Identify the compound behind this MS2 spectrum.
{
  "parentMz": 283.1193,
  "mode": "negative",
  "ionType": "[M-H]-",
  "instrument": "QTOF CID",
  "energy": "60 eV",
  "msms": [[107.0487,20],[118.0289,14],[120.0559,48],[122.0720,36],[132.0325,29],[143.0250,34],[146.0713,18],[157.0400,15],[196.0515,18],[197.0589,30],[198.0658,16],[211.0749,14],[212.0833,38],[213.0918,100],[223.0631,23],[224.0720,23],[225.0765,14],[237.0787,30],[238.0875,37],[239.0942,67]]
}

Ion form [M-H]-; neutral M computed as 283.1193 + 1.0073 = 284.1266.
Accurate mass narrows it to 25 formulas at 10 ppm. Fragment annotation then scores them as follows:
C10H17ClN8 +0.4 ppm, 93%
C15H16N4O2 -2.6 ppm, 100%
C8H13FN10O +2.8 ppm, 100%
Tied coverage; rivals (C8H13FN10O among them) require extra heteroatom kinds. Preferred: C15H16N4O2, -2.6 ppm, RDBE 10.
Can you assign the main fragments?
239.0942 C13H11N4O-, loss of C2H4O
237.0787 C13H9N4O-, loss of C2H6O
212.0833 C12H10N3O-, loss of C3H5NO
143.0250 C8H3N2O-, loss of C7H12N2O
132.0325 C7H4N2O-, loss of C8H11N2O
122.0720 C6H8N3-, loss of C9H7NO2
120.0559 C6H6N3-, loss of C9H9NO2
Likely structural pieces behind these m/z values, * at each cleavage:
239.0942 *C(=O)Nc1cc(Nc2cc(CC)ncn2)ccc1*
237.0787 *C(=O)Nc1cc(Nc2cc(CC)ncn2)ccc1*
212.0833 *Oc1ccc(Nc2cc(CC)ncn2)cc1*
122.0720 *Nc1cc(CC)ncn1
Our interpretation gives 6-[(6-ethylpyrimidin-4-yl)amino]-2-methyl-3,4-dihydro-2H-1,4-benzoxazin-3-one (C15H16N4O2): CCc1cc(Nc2ccc3c(c2)NC(=O)C(C)O3)ncn1
